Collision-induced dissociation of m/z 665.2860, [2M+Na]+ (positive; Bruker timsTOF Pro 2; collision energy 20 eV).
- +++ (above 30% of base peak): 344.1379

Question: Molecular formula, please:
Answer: C19H19N3O2
Question: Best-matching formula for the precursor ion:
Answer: C38H38N6NaO4+
Question: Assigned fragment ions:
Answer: 344.1379 C19H19N3NaO2+
Question: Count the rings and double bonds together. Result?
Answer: 12
